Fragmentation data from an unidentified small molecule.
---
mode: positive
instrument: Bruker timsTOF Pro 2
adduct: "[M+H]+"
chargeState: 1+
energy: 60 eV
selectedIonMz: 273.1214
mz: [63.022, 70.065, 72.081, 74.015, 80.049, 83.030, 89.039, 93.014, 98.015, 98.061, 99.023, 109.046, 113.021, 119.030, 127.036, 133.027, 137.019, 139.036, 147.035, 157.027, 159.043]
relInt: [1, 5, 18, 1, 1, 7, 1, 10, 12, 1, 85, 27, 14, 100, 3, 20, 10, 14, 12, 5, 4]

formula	C13H15F3N2O
smiles	C=CCN(C)C(=O)NCCc1cc(F)c(F)c(F)c1
name	3-methyl-3-(prop-2-en-1-yl)-1-[2-(3,4,5-trifluorophenyl)ethyl]urea
